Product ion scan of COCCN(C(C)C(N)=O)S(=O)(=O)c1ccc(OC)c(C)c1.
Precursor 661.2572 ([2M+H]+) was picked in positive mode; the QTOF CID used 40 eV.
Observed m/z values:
mz 102.091 relInt 8.7 label C5H12NO+
mz 113.071 relInt 5.2 label C5H9N2O+
mz 115.088 relInt 3.7 label C5H11N2O+
mz 129.103 relInt 6.8 label C6H13N2O+
mz 185.027 relInt 18.5 label C8H9O3S+
mz 286.111 relInt 100.0 label C13H20NO4S+
